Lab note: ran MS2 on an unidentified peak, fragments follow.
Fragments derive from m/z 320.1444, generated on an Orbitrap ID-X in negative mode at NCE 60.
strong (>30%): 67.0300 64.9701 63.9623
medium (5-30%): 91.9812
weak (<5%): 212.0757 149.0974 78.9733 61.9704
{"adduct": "[M-H]-", "neutral_mass": "321.1511", "precursor_ion": "C16H22N3O2S-", "fragments": "212.0757 C10H14NO2S-, 91.9812 CH2NO2S-, 67.0300 C3H3N2-, 64.9701 HO2S-, 63.9623 O2S-", "formula": "C16H23N3O2S", "rdbe": "7", "groups": "sulfonamide; benzene ring; imidazole", "smiles": "Cc1cc(C)c(C)c(S(=O)(=O)NCCCn2ccnc2)c1C"}
